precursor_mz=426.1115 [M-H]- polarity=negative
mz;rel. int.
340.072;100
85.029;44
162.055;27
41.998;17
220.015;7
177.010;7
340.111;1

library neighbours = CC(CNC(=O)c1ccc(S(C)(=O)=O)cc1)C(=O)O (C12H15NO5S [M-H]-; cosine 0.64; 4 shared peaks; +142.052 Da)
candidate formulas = C23H22ClNO5 (+0.3 ppm), C22H22NO6P (+0.7 ppm), C10H27Cl2N7O5S (+3.8 ppm), C20H27FNO2PS2 (-4.0 ppm); 113 CHNOPSFCl formulas within 5 ppm
formula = C23H22ClNO5
fragments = 41.998 CNO-
smiles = CC(C)(Oc1ccc(CCNC(=O)c2ccc(-c3ccc(Cl)cc3)o2)cc1)C(=O)O
instrument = Orbitrap ID-X
collision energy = 30% (normalized)
